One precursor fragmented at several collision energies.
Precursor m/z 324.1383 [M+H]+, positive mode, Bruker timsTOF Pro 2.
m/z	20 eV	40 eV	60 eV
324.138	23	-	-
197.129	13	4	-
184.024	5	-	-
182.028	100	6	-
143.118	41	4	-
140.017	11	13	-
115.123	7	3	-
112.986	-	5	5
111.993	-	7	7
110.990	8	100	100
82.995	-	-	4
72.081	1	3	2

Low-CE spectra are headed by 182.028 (C8H8NO2S+); high-CE spectra are headed by 110.990 (C5H3OS+).
fragments: 197.129 C10H17N2O2+, 182.028 C8H8NO2S+, 143.118 C7H15N2O+, 140.017 C6H6NOS+, 110.990 C5H3OS+
formula: C15H21N3O3S
smiles: CCN1CCCN(C(=O)CCNC(=O)c2cccs2)CC1=O
name: N-[3-(4-ethyl-3-oxo-1,4-diazepan-1-yl)-3-oxopropyl]thiophene-2-carboxamide
